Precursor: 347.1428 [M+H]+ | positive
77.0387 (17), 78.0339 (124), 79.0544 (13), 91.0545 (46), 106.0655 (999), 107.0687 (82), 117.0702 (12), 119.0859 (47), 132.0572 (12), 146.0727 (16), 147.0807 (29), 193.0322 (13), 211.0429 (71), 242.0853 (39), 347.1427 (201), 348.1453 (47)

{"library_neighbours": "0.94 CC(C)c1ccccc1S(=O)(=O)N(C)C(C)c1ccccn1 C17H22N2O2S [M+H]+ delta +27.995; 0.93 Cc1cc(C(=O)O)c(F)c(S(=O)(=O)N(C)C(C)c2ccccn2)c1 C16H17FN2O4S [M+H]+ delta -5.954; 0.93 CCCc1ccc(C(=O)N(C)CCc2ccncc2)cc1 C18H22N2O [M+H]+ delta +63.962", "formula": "C18H22N2O3S", "smiles": "CC(c1ccccn1)N(C)S(=O)(=O)c1cccc2c1OC(C)(C)C2", "instrument": "Bruker timsTOF Pro 2", "collision_energy": "stepped 20/40/60 eV", "ccs": "176.9"}
